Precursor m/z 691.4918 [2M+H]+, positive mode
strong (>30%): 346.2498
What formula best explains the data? C20H31N3O2. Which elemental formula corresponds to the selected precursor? C40H63N6O4+. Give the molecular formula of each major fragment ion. 346.2498 C20H32N3O2+. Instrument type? Bruker timsTOF Pro 2. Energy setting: 20 eV. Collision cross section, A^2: 259.8.
